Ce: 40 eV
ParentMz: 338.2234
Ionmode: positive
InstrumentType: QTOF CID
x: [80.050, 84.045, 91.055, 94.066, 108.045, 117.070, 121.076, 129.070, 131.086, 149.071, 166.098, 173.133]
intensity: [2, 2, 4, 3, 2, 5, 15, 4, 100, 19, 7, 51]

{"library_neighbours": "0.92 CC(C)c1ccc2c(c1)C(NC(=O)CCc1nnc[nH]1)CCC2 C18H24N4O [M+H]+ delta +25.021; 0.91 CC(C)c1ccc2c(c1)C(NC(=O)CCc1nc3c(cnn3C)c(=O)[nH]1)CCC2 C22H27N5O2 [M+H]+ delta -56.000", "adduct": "[M+H]+", "formula": "C21H27N3O", "fragments": "173.133 C13H17+; 166.098 C8H12N3O+; 149.071 C8H9N2O+; 131.086 C10H11+; 121.076 C7H9N2+", "rdbe": "10", "smiles": "C(=O)(NC1CCCc2ccc(C(C)C)cc21)C1CC1c1cnn(C)c1"}
